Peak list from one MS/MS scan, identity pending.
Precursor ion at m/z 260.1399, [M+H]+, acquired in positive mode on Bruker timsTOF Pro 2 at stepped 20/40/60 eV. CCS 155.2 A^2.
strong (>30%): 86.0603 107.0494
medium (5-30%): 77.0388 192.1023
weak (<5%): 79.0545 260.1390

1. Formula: C14H17N3O2
2. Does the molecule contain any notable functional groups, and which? amide, phenol, benzene ring, imidazole
3. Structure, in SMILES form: O=C(CCCn1ccnc1)NCc1ccc(O)cc1
